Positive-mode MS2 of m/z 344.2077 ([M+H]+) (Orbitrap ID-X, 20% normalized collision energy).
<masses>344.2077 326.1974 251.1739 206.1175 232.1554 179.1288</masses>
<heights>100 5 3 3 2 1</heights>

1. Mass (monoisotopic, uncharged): 343.2008
2. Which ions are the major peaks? 326.1974 C18H24N5O+
3. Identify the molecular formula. C18H25N5O2
4. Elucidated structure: Cc1nc(NCCNC(=O)C(C)Oc2ccccc2)cc(N(C)C)n1
